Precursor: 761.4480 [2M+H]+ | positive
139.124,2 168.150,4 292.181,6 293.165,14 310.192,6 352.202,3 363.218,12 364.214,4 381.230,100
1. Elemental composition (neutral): C22H28N4O2
2. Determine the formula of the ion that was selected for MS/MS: C44H57N8O4+
3. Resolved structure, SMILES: c1cc(-c2cncc(C(=O)N3CCCCC3CNC(=O)CCN)c2)ccc1C
4. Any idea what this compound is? 3-amino-N-({1-[5-(4-methylphenyl)pyridine-3-carbonyl]piperidin-2-yl}methyl)propanamide
5. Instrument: Bruker timsTOF Pro 2
6. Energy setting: 20/40/60 eV combined
7. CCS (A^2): 278.9
